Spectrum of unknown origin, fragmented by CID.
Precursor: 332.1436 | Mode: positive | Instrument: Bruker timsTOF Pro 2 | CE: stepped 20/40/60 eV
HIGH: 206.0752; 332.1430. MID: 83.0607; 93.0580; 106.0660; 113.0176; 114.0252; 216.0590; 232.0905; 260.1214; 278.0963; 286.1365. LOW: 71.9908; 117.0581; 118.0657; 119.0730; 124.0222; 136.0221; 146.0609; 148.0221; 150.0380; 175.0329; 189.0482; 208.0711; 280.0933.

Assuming [M+H]+, what neutral mass results? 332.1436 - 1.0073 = 331.1363 Da.
Mass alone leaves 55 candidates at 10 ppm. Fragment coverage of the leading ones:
C17H21N3O2S +2.6 ppm, 98%
C14H19F2N3O4 +5.9 ppm, 91%
C10H18FN9OS +7.3 ppm, 96%
C10H18FN9OS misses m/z 286.1365; C17H21N3O2S gets it as C16H20N3S+.
C17H21N3O2S explains the most fragment signal, so it is taken as the formula (+2.6 ppm, 9 rings plus double bonds).
Key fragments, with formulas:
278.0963 C13H16N3O2S+, loss of C4H6
232.0905 C12H14N3S+, loss of C5H8O2
216.0590 C11H10N3S+, loss of C6H12O2
206.0752 C10H12N3S+, loss of C7H10O2
93.0580 C6H7N+, loss of C11H15N2O2S
Best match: CC(OCC1CC1)C(=O)Nc1ccccc1Sc1nccn1C [C17H21N3O2S]
